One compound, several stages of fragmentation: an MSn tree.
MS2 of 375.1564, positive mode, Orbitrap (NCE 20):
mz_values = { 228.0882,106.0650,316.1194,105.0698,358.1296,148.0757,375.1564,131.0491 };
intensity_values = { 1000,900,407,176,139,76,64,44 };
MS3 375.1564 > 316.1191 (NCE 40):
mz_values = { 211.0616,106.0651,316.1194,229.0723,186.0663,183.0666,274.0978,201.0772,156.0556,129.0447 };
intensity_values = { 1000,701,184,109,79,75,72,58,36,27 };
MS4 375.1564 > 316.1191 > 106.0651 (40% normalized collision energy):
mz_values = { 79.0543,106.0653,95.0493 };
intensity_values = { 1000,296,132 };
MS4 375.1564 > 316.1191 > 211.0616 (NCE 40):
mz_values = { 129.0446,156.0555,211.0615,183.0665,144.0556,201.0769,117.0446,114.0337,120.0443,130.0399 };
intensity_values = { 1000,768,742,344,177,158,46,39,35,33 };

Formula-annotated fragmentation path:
C20H19N6O2+ -(C2H5NO)-> C18H14N5O+ -(C11H6N4O)-> C7H8N+
C20H19N6O2+ -(C2H5NO)-> C18H14N5O+ -(C7H7N)-> C11H7N4O+
Q: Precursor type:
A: [M+H]+
Q: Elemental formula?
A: C20H18N6O2
Q: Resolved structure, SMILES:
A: NC(=O)CC(Nc1nc2c(cnn2-c2ccccc2)c(=O)[nH]1)c1ccccc1
